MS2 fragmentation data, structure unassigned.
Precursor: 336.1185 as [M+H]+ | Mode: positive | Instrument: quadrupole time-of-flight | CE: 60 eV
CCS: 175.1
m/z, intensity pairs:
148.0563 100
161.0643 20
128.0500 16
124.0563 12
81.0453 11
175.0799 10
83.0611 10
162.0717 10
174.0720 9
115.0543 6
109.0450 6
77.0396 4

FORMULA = C16H18FN3O2S
SMILES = Cn1nccc1S(=O)(=O)N1CC2(CCCC2)c2cccc(F)c21
